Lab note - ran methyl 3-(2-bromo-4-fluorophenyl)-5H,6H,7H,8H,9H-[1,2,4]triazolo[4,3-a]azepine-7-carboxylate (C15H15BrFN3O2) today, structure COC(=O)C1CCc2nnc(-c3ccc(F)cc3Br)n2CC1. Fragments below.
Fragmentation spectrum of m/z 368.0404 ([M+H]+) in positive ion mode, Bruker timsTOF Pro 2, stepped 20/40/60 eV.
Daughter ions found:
368.041/100
336.015/4
308.020/44
291.989/4
279.989/3
267.989/3
253.973/6
214.079/3
199.951/16
